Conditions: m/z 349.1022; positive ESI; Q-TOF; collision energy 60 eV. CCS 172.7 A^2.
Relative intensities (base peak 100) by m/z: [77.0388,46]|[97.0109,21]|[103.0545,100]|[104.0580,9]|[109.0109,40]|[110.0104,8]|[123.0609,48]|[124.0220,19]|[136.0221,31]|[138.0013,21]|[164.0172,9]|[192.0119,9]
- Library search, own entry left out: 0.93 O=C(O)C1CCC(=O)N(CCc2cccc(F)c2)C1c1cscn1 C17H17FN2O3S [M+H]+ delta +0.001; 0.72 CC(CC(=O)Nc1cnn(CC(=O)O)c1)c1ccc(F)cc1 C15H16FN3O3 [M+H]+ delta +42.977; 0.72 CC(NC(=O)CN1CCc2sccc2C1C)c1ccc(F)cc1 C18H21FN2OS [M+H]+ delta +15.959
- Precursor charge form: [M+H]+
- Monoisotopic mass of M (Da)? 348.0944
- Empirical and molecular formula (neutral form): C17H17FN2O3S
- Annotated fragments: 192.0119 C9H6NO2S+, 138.0013 C6H4NOS+, 136.0221 C7H6NS+, 124.0220 C6H6NS+, 123.0609 C8H8F+, 109.0109 C6H5S+, 103.0545 C8H7+, 77.0388 C6H5+
- Can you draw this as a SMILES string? O=C(O)C1CCC(=O)N(CCc2ccccc2F)C1c1cscn1
